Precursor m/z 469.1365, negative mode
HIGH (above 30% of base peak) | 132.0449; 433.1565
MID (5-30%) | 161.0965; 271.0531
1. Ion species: [M+Cl]-
2. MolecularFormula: C25H26N2O3S
3. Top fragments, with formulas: 161.0965 C11H13O-, 132.0449 C8H6NO-
4. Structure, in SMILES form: O=C(Cc1ccc(NC(=O)C2(c3ccccc3)CCOCC2)cc1)NCc1cccs1
5. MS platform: Orbitrap ID-X, MSn scans merged into one pseudo-MS2
6. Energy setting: NCE 15/20/40/60 merged
